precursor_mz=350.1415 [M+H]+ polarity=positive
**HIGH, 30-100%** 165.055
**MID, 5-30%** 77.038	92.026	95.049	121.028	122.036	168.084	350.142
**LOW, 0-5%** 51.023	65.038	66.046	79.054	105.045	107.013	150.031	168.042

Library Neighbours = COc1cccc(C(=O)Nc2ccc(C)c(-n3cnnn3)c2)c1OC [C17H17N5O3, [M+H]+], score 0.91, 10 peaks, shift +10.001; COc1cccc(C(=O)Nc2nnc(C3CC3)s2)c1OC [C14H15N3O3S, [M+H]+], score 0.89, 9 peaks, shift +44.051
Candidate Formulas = C13H21ClF5N3 (-0.6 ppm), C12H24N5O3PS (+1.4 ppm), C18H23NO4S (-1.6 ppm), C8H19ClF3N9O (-3.1 ppm), C18H21ClFN3O (-4.3 ppm); 34 CHNOPSFCl formulas within 5 ppm
Formula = C18H23NO4S
Precursor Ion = C18H24NO4S+
Fragments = 165.055 C9H9O3+; 122.036 C7H6O2+; 121.028 C7H5O2+
Diagnostic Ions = 77.038 = phenyl
Groups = amide, alcohol, methoxy, benzene ring, thiophene
Smiles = COc1cccc(C(=O)NCCC(CCO)c2cccs2)c1OC
Instrument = Orbitrap ID-X, MSn scans merged into one pseudo-MS2
Collision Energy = merged NCE 20/30/40/60
